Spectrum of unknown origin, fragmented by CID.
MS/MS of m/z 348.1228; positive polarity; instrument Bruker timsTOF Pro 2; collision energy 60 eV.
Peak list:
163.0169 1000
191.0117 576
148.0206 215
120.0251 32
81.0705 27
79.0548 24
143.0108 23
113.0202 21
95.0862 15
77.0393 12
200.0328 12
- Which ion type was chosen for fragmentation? [M+H]+
- Mass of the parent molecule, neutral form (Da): 347.1145
- What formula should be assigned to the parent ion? C16H18F4NO3+
- Which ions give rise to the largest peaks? 191.0117 C8H3F4O+, 163.0169 C7H3F4+
- Fragment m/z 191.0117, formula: C8H3F4O+
- Which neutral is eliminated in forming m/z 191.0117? C8H15NO2
- What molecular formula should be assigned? C16H17F4NO3
- In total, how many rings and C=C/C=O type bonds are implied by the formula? 7
- Functional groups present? carboxylic acid; amide; benzene ring; trifluoromethyl; aryl fluoride
- SMILES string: O=C(O)CC1CCCN(C(=O)c2ccc(F)cc2C(F)(F)F)CC1
